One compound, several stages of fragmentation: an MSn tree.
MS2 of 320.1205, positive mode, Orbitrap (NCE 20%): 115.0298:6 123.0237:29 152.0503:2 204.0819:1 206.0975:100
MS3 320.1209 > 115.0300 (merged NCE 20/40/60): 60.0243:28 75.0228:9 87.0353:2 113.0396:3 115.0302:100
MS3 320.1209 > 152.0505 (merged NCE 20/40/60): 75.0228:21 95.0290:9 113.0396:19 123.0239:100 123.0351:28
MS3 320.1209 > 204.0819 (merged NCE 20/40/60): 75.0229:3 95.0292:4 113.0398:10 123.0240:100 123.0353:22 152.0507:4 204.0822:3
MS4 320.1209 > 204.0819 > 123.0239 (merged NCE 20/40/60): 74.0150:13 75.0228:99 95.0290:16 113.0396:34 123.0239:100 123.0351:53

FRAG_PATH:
C16H16F2N3O2+ -(C12H12FNO)-> C4H4FN2O+
C16H16F2N3O2+ -(C8H9FN2O)-> C8H7FNO+
C16H16F2N3O2+ -(C4H5FN2O)-> C12H11FNO+ -(C5H7N)-> C7H4FO+
1. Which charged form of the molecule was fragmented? [M+H]+
2. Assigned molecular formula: C16H15F2N3O2
3. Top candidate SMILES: O=C(c1ccccc1F)N1CCC(Oc2ncc(F)cn2)CC1
